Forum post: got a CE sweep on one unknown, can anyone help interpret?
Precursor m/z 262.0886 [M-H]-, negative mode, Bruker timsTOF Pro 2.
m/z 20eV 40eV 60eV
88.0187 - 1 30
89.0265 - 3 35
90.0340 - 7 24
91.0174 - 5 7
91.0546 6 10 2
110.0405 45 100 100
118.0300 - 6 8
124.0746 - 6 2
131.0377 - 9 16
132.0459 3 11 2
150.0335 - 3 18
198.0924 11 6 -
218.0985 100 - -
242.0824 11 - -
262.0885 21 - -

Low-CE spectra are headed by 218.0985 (C13H13FNO-); high-CE spectra are headed by 110.0405 (C6H5FN-).
Fragments: 242.0824 C14H12NO3-, 218.0985 C13H13FNO-, 198.0924 C13H12NO-, 132.0459 C8H6NO-, 131.0377 C8H5NO-, 110.0405 C6H5FN-, 91.0546 C7H7-, 90.0340 C6H4N-
Formula: C14H14FNO3
Name: 3-[2-(cyclopent-2-en-1-yl)acetamido]-4-fluorobenzoic acid
Smiles: O=C(CC1C=CCC1)Nc1cc(C(=O)O)ccc1F
